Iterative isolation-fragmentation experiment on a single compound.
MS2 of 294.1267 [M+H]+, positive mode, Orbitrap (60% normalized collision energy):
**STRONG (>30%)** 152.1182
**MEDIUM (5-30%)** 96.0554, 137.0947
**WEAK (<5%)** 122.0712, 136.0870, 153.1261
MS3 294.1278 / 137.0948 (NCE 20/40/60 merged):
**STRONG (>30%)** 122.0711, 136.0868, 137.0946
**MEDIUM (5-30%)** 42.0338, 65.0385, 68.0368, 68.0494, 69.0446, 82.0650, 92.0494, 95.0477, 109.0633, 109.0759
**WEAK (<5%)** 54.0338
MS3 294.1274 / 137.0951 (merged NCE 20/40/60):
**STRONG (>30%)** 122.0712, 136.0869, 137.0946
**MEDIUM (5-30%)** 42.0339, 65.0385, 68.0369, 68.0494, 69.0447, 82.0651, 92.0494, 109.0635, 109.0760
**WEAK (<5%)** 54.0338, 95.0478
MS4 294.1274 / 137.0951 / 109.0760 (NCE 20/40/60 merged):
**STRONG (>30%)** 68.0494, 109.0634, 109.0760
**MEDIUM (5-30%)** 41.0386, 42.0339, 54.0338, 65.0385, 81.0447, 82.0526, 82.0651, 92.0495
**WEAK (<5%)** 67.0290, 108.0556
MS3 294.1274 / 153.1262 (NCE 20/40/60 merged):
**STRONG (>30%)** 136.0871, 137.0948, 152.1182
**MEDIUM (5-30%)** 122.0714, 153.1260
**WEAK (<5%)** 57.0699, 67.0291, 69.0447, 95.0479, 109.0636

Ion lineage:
C14H20N3O2S+, minus C7H9O2S gives C7H11N3+, minus CH2N gives C6H9N2+
C14H20N3O2S+, minus C6H5O2S gives C8H15N3+
formula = C14H19N3O2S
name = N-(3-tert-butyl-1-methyl-1H-pyrazol-5-yl)benzenesulfonamide
smiles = Cn1nc(C(C)(C)C)cc1NS(=O)(=O)c1ccccc1
